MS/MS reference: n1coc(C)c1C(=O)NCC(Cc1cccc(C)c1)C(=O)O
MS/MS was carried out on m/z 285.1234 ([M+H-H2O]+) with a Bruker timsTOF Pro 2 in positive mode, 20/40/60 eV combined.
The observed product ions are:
159.081	100
110.024	41
91.055	27
131.086	24
127.051	20
116.062	19
115.055	10
129.070	7
285.124	4
128.063	3
CCS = 164.1
